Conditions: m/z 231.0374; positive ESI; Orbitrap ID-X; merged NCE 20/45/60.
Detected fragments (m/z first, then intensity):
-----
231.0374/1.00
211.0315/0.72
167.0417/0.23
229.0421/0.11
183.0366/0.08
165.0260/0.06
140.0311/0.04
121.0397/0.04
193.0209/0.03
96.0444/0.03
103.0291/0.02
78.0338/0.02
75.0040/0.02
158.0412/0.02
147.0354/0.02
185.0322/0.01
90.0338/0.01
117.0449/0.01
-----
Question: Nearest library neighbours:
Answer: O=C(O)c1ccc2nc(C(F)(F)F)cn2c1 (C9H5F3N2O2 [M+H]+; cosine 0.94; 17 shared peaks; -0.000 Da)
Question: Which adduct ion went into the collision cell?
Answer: [M+H]+
Question: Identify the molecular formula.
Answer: C9H5F3N2O2
Question: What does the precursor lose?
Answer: FH (hydrogen fluoride) to 211.0315
Question: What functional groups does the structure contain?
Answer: carboxylic acid, pyridine, imidazole, trifluoromethyl
Question: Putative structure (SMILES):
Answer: O=C(O)c1ccn2cc(C(F)(F)F)nc2c1
